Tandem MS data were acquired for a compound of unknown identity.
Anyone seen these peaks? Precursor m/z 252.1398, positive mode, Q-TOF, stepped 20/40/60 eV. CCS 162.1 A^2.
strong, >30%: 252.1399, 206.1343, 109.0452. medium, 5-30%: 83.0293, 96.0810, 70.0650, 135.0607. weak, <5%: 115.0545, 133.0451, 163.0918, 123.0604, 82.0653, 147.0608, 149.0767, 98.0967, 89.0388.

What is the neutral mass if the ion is [M+H]+? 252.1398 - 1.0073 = 251.1325 Da.
Filtering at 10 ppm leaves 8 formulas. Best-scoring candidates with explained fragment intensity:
C7H18FN7S -1.3 ppm, 15%
C14H18FNO2 +1.5 ppm, 100%
C7H15F2N7O +7.6 ppm, 22%
C14H18FNO2 accounts for m/z 206.1343 as C13H17FN+, something the runner-up C7H15F2N7O cannot do.
Formula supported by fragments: C14H18FNO2, +1.5 ppm, RDBE 6.
Sub-formulas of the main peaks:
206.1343 C13H17FN+, loss of formic acid (or H2O + CO) (CH2O2)
135.0607 C9H8F+, loss of C5H11NO2
109.0452 C7H6F+, loss of C7H13NO2; fluorobenzyl
96.0810 C6H10N+, loss of C8H9FO2
70.0650 C4H8N+, loss of C10H11FO2
Cleaved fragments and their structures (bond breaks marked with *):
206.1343 *CN1CCC(Cc2ccc(F)cc2)CC1
109.0452 *Cc1ccc(F)cc1
Structure: O=C(O)CN1CCC(Cc2ccc(F)cc2)CC1 (C14H18FNO2).
